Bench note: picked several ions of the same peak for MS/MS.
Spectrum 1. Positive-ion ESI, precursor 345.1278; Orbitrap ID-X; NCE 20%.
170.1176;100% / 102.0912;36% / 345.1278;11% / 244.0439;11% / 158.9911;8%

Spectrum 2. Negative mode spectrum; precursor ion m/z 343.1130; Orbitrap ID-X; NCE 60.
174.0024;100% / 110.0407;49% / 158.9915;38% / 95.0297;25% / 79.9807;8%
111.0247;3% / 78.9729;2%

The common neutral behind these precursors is 344.1205 from 345.1278 as [M+H]+; 344.1203 from 343.1130 as [M-H]-.
FORMULA: C15H21FN2O4S
FRAGMENTS: from the [M+H]+ precursor, 244.0439 C10H11FNO3S+, 170.1176 C9H16NO2+, 158.9911 C6H4FO2S+, 102.0912 C5H12NO+
SMILES: CC1CN(C(=O)CCCNS(=O)(=O)c2ccc(F)cc2)CCO1
